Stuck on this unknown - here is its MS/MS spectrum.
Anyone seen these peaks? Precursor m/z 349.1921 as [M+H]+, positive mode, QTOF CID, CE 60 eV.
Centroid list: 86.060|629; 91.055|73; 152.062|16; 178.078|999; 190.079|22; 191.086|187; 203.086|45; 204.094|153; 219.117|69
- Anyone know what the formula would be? C22H24N2O2
- Suggested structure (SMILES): C1(CNC(=O)C2COCCN2)CC2c3ccccc3C1c1ccccc12
